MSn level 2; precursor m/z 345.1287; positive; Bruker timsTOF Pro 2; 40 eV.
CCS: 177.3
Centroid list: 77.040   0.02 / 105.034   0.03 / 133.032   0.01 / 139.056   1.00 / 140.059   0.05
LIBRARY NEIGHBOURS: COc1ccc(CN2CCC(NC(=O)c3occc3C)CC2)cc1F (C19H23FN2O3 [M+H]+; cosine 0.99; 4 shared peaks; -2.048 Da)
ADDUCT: [M+H]+
FORMULA: C15H21FN2O4S
FRAGMENTS: 139.056 C8H8FO+
GROUPS: sulfone; methoxy; urea; benzene ring; aryl fluoride
SMILES: COc1ccc(CN(C)C(=O)NCC2CCS(=O)(=O)C2)cc1F
